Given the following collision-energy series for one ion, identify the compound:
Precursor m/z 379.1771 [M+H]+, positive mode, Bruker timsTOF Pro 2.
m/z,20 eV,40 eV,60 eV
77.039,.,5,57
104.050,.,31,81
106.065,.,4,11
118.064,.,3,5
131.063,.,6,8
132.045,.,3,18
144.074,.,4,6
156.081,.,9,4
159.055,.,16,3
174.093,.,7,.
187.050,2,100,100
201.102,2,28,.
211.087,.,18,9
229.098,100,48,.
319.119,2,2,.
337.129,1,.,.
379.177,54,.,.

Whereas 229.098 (C13H13N2O2+) is the most intense fragment under gentle conditions, 187.050 (C10H7N2O2+) prevails under harsh ones.
fragments: 229.098 C13H13N2O2+, 211.087 C13H11N2O+, 201.102 C12H13N2O+, 187.050 C10H7N2O2+, 159.055 C9H7N2O+, 132.045 C8H6NO+, 106.065 C7H8N+, 104.050 C7H6N+
formula: C21H22N4O3
smiles: CCCOc1cn(-c2ccccc2)nc1C(=O)N1CC(C)Oc2ncccc21
